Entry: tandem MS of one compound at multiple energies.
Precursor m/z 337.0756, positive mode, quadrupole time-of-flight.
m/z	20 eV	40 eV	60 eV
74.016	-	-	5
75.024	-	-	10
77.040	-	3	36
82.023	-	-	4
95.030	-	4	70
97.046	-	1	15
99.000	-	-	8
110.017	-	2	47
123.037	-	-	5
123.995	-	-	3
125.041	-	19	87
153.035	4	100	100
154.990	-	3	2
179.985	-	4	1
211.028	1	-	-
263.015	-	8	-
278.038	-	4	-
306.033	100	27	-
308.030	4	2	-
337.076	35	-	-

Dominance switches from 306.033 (C15H10ClFNO3+) to 153.035 (C8H6FO2+) across the collision energy range.
Which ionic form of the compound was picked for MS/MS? [M+H]+
MS2 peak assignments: 306.033 C15H10ClFNO3+; 153.035 C8H6FO2+; 125.041 C7H6FO+; 97.046 C6H6F+; 95.030 C6H4F+
Neutral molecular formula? C16H14ClFN2O3
Elucidated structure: N(C(=O)c1ccc(F)c(OC)c1)c1ccc(Cl)c(C(=O)NC)c1
